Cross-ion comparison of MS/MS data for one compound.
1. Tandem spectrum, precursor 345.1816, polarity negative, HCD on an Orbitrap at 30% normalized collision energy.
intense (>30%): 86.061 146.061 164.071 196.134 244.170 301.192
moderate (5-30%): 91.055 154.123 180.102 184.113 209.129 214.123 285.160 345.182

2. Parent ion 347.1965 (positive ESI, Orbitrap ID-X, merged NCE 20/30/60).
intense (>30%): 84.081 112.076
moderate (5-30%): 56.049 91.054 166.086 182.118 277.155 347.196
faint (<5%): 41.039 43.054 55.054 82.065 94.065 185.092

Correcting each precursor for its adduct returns 346.1889 from 345.1816 as [M-H]-; 346.1892 from 347.1965 as [M+H]+.
1. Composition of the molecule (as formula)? C19H26N2O4
2. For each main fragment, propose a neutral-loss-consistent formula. from the [M-H]- precursor, 301.192 C18H25N2O2-, 196.134 C11H18NO2-, 164.071 C9H10NO2-, 146.061 C9H8NO-, 86.061 C4H8NO-
3. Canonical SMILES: CC(C)C(=O)N1CCC(C(=O)N(CC(=O)O)Cc2ccccc2)CC1
